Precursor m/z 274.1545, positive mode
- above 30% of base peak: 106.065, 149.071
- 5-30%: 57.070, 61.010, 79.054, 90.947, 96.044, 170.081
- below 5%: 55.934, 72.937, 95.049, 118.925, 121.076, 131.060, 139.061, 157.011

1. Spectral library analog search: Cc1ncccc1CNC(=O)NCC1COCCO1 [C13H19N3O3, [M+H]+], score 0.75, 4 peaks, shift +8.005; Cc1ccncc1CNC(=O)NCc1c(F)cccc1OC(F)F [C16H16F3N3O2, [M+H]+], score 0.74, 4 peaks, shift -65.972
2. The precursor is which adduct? [M+H]+
3. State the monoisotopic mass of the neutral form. 273.1477
4. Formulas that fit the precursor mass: C12H23ClF3N (+0.4 ppm), C10H20ClN7 (+1.3 ppm), C15H19N3O2 (-1.8 ppm), C7H21ClFN7O (-2.9 ppm), C8H19N9S (-4.4 ppm); 7 CHNOPSFCl formulas within 5 ppm
5. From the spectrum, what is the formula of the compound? C15H19N3O2
6. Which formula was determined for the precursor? C15H20N3O2+
7. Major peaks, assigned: 149.071 C8H9N2O+, 106.065 C7H8N+, 57.070 C4H9+
8. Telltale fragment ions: 57.070 = butyl cation
9. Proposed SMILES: CCc1cccnc1NC(=O)c1cc(C(C)(C)C)on1
10. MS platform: Orbitrap ID-X
11. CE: 60% (normalized)
